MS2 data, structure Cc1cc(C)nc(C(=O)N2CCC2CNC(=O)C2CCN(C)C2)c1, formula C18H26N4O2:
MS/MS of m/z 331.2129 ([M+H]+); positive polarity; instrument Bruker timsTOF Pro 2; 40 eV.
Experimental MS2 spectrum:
69.0335 -> 11; 70.0652 -> 5; 77.0387 -> 3; 79.0540 -> 4; 82.0652 -> 15; 84.0807 -> 62; 94.0649 -> 5; 106.0653 -> 100; 110.0606 -> 3; 112.0758 -> 46; 134.0605 -> 30; 138.0922 -> 5; 163.0872 -> 6; 181.1347 -> 3; 185.1074 -> 9; 203.1184 -> 17
Collision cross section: 179.8
